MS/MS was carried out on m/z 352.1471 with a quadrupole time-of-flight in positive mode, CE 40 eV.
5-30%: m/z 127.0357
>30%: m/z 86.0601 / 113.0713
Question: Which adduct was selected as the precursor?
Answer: [M+H]+
Question: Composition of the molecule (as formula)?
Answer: C17H19F2N3O3
Question: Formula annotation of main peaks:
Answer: 127.0357 C7H5F2+; 113.0713 C5H9N2O+; 86.0601 C4H8NO+
Question: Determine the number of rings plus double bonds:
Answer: 9
Question: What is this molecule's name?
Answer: 2-(2,3-difluorophenyl)-1-{3-[5-(propan-2-yl)-1,3,4-oxadiazol-2-yl]morpholin-4-yl}ethan-1-one
Question: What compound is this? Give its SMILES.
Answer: CC(C)c1nnc(C2COCCN2C(=O)Cc2cccc(F)c2F)o1
